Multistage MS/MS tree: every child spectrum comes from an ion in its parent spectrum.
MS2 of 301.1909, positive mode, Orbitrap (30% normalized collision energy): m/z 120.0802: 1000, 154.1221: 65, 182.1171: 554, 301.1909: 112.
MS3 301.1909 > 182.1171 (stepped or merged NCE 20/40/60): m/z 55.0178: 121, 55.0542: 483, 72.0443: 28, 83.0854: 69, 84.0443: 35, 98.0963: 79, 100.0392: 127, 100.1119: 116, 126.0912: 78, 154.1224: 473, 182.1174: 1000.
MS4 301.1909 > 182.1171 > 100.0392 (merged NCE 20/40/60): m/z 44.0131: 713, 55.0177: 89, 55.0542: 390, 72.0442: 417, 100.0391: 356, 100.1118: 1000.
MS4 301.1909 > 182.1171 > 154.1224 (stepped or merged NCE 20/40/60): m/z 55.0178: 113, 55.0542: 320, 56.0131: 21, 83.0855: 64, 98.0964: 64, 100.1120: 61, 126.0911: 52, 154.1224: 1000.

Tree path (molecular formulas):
C18H25N2O2+ -(C8H9N)-> C10H16NO2+ -(C6H10)-> C4H6NO2+
C18H25N2O2+ -(C8H9N)-> C10H16NO2+ -(CO)-> C9H16NO+
Which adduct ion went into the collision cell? [M+H]+. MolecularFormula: C18H24N2O2. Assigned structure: Cc1ccccc1N1CC(C(=O)N2CCCCCC2)CC1=O.
